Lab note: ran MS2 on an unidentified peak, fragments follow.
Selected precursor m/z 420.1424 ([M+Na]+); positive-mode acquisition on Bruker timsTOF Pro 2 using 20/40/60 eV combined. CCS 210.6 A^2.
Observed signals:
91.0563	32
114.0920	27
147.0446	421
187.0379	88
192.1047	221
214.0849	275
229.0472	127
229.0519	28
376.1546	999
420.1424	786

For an [M+Na]+ ion, the uncharged species has mass 420.1424 - 22.9892 = 397.1532 Da.
Tolerance 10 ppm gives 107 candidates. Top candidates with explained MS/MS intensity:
C15H23N7O4S -0.1 ppm, 100%
C22H23NO6 +1.6 ppm, 100%
C14H21FN9O2P -2.0 ppm, 100%
C20H25F2NO3S +2.2 ppm, 100%
C17H24ClN5O4 +3.8 ppm, 100%
Tied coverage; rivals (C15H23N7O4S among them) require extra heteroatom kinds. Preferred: C22H23NO6, +1.6 ppm, RDBE 12.
Here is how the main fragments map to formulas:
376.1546 C21H23NNaO4+, loss of carbon dioxide (CO2)
229.0472 C11H10NaO4+, loss of C11H13NO2
214.0849 C11H13NNaO2+, loss of C11H10O4
192.1047 C11H14NO2+, loss of C11H9NaO4
147.0446 C9H7O2+, loss of C13H16NNaO4
The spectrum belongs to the C22H23NO6 compound COc1cc2c(cc1OC)C(CC(=O)O)N(C(=O)c1ccc3c(c1)CCO3)CC2.
